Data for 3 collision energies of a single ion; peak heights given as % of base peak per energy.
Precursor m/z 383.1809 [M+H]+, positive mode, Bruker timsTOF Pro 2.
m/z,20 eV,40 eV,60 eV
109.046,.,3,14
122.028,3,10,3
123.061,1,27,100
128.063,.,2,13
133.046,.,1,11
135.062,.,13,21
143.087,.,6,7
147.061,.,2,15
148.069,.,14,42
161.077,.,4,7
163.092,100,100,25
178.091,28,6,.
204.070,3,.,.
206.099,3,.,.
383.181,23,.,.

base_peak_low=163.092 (C11H12F+); base_peak_high=123.061 (C8H8F+)
{"formula": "C19H27FN2O3S", "name": "N-[cyclopropyl(4-fluoro-3-methylphenyl)methyl]-7,7-dimethyl-1,1-dioxo-1lambda6,4-thiazepane-4-carboxamide", "smiles": "Cc1cc(C(NC(=O)N2CCC(C)(C)S(=O)(=O)CC2)C2CC2)ccc1F"}
